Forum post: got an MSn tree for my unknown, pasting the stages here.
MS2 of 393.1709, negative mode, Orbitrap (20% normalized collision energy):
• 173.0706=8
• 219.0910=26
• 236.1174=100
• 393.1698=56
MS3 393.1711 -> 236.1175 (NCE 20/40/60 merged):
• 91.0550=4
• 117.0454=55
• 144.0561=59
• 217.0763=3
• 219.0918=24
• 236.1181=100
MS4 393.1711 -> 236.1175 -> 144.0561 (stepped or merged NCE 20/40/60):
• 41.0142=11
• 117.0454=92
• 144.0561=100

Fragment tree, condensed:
C25H21N4O- -(C10H7NO)-> C15H14N3- -(C7H8)-> C8H6N3-
Q: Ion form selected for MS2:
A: [M-H]-
Q: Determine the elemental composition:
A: C25H22N4O
Q: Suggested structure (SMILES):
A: n1c(C(Cc2ccccc2)NC(=O)Cn2ccc3ccccc32)[nH]c2ccccc12
